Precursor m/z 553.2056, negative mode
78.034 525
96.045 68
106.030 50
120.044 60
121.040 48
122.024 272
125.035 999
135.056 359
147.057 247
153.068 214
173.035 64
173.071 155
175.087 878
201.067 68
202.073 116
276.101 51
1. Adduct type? [2M-H]-
2. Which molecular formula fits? C13H15N3O4
3. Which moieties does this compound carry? carboxylic acid, amide, pyridine, pyrrolidine
4. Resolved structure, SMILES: CNC(=O)C1CCCN1C(=O)c1ccc(C(=O)O)nc1
5. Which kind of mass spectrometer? Bruker timsTOF Pro 2
6. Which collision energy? 60 eV
7. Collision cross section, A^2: 229.7
